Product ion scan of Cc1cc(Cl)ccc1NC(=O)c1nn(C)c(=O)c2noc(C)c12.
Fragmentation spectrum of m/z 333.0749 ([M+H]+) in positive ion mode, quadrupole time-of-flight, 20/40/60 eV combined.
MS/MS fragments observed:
mzs = { 77.039,140.027,150.030,168.021,291.065,333.076 };
intensities = { 15,100,19,17,62,74 };
annotation = ["C6H5+","C7H7ClN+","C6H4N3O2+","C8H7ClNO+","C13H12ClN4O2+","C15H14ClN4O3+"]
Collision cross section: 179.6
